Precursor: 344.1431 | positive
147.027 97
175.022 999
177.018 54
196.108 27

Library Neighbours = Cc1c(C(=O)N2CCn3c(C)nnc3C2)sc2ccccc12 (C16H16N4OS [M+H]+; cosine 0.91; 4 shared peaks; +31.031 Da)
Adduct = [M+H]+
Formula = C18H21N3O2S
Smiles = Cc1c(C(=O)N2CCCC(N3CCNC3=O)C2)sc2ccccc12
Name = 1-[1-(3-methyl-1-benzothiophene-2-carbonyl)piperidin-3-yl]imidazolidin-2-one
Instrument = Bruker timsTOF Pro 2
Collision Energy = 40 eV
Ccs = 177.8
